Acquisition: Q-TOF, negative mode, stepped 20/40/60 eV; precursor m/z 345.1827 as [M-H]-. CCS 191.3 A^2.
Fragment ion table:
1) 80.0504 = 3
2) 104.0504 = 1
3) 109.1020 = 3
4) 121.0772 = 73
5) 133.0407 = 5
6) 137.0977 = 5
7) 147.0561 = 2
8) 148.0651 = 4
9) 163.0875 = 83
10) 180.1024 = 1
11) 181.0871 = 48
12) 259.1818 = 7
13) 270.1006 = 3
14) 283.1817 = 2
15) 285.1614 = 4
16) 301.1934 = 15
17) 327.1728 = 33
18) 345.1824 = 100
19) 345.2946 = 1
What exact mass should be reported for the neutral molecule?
346.1893
Give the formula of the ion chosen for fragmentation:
C19H25N2O4-
Annotated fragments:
181.0871 C10H13O3-, 163.0875 C9H11N2O-, 121.0772 C7H9N2-
Propose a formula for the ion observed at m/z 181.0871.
C10H13O3-
Lost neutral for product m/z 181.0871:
C9H12N2O
What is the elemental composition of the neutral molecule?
C19H26N2O4
What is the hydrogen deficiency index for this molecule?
8
Present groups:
carboxylic acid; amide; benzene ring
Please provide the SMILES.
CC(=O)Nc1cc(NC(=O)CC2(C(=O)O)CCCCCC2)ccc1C
